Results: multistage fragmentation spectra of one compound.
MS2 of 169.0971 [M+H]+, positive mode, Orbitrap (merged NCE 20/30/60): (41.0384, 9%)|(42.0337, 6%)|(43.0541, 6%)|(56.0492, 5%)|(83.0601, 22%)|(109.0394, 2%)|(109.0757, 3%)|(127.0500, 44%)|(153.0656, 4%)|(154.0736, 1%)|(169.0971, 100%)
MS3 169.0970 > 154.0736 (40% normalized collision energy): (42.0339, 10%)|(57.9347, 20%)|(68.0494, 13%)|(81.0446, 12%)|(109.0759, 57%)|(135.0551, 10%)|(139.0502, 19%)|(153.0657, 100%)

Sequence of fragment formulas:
C8H13N2O2+ -(CH3)-> C7H10N2O2+
Top-ranked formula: C8H12N2O2. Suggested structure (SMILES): O=C(O)c1cc(C(C)C)nn1C.
